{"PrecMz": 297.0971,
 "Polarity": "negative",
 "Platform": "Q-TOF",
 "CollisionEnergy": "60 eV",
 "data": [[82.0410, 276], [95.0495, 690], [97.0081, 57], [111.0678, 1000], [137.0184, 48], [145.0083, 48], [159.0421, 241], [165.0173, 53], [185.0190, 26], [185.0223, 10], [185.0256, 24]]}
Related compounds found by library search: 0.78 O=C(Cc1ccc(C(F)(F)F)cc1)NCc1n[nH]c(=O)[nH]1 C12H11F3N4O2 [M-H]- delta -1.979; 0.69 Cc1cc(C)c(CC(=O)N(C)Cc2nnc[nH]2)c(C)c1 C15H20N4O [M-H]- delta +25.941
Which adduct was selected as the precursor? [M-H]-
Composition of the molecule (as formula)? C13H13F3N4O
Top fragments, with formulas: 159.0421 C8H6F3-, 111.0678 C4H7N4-, 82.0410 C3H4N3-
Deduced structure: Cc1nc(CNC(=O)Cc2cccc(C(F)(F)F)c2)n[nH]1
